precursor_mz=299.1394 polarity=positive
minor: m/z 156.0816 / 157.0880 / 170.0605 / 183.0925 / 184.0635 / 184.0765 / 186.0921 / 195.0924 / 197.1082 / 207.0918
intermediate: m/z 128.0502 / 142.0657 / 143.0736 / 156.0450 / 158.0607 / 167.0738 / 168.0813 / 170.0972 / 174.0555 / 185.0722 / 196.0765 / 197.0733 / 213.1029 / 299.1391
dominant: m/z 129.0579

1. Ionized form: [M+H]+
2. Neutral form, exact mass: 298.1317
3. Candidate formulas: C17H18N2O3 (+1.3 ppm), C11H19N6O2P (+4.7 ppm), C10H15FN8O2 (+6.5 ppm), C9H23ClN6OS (-7.2 ppm), C17H18F4 (-7.8 ppm); 33 CHNOPSFCl formulas within 10 ppm
4. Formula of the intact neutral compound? C17H18N2O3
5. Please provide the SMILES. c12ccc(C(=O)N(CC(C)C(=O)O)C3CC3)cc1cccn2
6. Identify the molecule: 3-[N-cyclopropyl-1-(quinolin-6-yl)formamido]-2-methylpropanoic acid
7. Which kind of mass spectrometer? Bruker timsTOF Pro 2
8. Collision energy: 40 eV
9. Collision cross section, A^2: 173.1
